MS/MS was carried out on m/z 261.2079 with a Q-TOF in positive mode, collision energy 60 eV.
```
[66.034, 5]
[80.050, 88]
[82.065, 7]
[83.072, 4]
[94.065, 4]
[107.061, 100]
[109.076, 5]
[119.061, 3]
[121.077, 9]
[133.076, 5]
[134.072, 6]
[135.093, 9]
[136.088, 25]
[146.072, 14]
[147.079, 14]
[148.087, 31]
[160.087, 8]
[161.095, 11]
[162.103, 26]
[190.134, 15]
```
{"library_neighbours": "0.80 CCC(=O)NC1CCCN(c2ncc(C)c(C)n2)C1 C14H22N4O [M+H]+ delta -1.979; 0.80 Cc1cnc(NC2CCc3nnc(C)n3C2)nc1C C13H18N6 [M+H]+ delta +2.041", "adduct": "[M+H]+", "formula": "C15H24N4", "fragments": "162.103 C9H12N3+; 148.087 C8H10N3+; 136.088 C7H10N3+; 107.061 C6H7N2+; 80.050 C5H6N+", "smiles": "Cc1cnc(C)c(N2CCCC(N3CCCC3)C2)n1", "name": "2,5-dimethyl-3-[3-(pyrrolidin-1-yl)piperidin-1-yl]pyrazine"}
